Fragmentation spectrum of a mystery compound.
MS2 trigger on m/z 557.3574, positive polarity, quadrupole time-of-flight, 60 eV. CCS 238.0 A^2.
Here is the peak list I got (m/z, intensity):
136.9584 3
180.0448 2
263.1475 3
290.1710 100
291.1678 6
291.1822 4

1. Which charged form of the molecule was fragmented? [2M+Na]+
2. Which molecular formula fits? C15H25NO3
3. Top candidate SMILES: CCOC(=O)C1(NC(=O)C2CCCC2)CCCCC1
4. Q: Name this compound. ethyl 1-cyclopentaneamidocyclohexane-1-carboxylate
